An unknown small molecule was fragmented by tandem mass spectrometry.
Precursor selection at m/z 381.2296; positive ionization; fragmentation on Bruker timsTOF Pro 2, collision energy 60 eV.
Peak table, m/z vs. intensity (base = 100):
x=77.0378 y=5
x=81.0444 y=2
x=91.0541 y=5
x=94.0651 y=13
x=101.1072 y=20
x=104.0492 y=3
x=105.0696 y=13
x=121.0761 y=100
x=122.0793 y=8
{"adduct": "[M+H]+", "formula": "C22H28N4O2", "smiles": "N1(C(=O)CCc2ccccc2)CCCN(C(=O)C2CCCc3[nH]ncc32)CC1"}
